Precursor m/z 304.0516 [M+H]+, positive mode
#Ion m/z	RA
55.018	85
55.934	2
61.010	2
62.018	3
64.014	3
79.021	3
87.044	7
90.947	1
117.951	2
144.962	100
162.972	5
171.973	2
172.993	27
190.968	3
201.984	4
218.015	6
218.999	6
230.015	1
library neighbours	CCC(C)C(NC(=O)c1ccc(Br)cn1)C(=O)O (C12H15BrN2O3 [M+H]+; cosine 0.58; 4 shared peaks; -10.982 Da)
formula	C11H14ClN3O3S
groups	ester, amide, methoxy, thioether, pyrimidine, aryl chloride
smiles	CCSc1ncc(Cl)c(C(=O)NCCC(=O)OC)n1
instrument	Orbitrap ID-X
collision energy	60% (normalized)
